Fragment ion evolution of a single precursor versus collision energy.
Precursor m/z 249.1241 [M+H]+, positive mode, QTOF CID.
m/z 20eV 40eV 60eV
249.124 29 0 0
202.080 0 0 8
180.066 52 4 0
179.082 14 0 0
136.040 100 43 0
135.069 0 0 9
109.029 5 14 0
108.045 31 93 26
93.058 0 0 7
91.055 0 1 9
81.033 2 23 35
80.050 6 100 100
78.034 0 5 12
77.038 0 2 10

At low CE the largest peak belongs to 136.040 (C7H6NO2+); by high CE, 80.050 (C5H6N+) is largest.
{"fragments": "180.066 C9H10NO3+; 179.082 C9H11N2O2+; 136.040 C7H6NO2+; 109.029 C6H5O2+; 108.045 C6H6NO+; 81.033 C5H5O+; 80.050 C5H6N+; 78.034 C5H4N+", "formula": "C13H16N2O3", "name": "4-(4-cyclopropyl-1,3-oxazole-5-carbonyl)-7-oxa-4-azaspiro[2.5]octane", "smiles": "O=C(c1ocnc1C1CC1)N1CCOCC12CC2"}
